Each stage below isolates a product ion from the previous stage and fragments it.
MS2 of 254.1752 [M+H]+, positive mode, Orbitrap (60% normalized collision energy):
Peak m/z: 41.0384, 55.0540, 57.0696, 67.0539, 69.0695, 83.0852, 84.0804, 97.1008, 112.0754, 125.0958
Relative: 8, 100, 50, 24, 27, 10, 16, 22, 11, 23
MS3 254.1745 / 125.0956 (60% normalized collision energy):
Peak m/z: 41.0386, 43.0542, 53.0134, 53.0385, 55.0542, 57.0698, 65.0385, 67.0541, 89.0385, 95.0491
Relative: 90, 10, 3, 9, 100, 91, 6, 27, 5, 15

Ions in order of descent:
C14H24NO3+, minus C6H11NO2 gives C8H13O+
Question: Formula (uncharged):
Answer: C14H23NO3
Question: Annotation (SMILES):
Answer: CC1(C)C(C(=O)N2CCC(C(=O)O)CC2)C1(C)C
